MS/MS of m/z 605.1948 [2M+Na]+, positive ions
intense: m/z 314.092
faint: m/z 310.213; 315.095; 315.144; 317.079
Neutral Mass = 291.1041
Formula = C14H17N3O2S
Precursor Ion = C28H34N6NaO4S2+
Instrument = Bruker timsTOF Pro 2
Collision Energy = 20 eV
